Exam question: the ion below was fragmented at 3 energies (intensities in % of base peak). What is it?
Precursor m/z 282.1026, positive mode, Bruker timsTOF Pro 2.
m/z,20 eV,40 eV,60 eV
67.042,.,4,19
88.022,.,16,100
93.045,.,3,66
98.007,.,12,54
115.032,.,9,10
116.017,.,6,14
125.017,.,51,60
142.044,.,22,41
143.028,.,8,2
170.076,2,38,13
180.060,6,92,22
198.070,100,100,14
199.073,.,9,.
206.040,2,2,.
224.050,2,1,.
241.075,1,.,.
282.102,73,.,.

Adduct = [M+H]+
Fragments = 198.070 C8H12N3OS+; 180.060 C8H10N3S+; 170.076 C7H12N3S+; 142.044 C5H8N3S+; 125.017 C5H5N2S+; 115.032 C4H7N2S+; 98.007 C4H4NS+; 93.045 C5H5N2+
Formula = C11H15N5O2S
Smiles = CCc1nsc(N2CC(O)CC2c2nc(C)no2)n1
